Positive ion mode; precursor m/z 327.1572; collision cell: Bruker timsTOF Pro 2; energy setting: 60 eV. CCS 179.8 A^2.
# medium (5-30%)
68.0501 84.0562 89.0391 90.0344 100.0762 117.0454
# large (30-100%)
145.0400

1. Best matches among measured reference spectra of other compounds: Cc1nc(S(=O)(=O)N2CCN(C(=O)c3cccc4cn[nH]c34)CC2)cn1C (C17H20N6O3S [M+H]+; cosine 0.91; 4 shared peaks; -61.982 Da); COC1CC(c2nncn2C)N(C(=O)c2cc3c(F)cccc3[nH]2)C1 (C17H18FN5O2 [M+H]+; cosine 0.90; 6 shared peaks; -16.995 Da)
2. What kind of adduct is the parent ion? [M+H]+
3. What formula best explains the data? C16H18N6O2
4. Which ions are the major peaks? 145.0400 C8H5N2O+, 117.0454 C7H5N2+, 68.0501 C4H6N+
5. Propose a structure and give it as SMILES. N1(C(=O)c2n[nH]c3ccccc23)CC(OC)CC1c1nncn1C
6. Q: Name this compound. 3-[(2S,4R)-4-methoxy-2-(4-methyl-4H-1,2,4-triazol-3-yl)pyrrolidine-1-carbonyl]-1H-indazole
